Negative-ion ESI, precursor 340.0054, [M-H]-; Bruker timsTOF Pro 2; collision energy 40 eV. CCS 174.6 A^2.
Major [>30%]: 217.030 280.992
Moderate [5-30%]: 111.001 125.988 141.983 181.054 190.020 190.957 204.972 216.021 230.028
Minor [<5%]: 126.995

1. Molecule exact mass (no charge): 341.0125
2. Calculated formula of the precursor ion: C14H11ClNO5S-
3. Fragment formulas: 280.992 C12H8ClNO3S-, 230.028 C12H8NO2S-, 204.972 C7H6ClO3S-, 190.957 C6H4ClO3S-, 126.995 C6H4ClO-, 111.001 C6H4Cl-
4. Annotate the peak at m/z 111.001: C6H4Cl-
5. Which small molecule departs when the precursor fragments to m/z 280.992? C2H3O2
6. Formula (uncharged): C14H12ClNO5S
7. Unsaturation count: 9
8. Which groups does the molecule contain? carboxylic acid, methoxy, aniline nitrogen, sulfonamide, benzene ring, aryl chloride
9. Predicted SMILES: COc1cc(S(=O)(=O)Nc2cccc(C(=O)O)c2)ccc1Cl
10. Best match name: 3-(4-chloro-3-methoxybenzenesulfonamido)benzoic acid
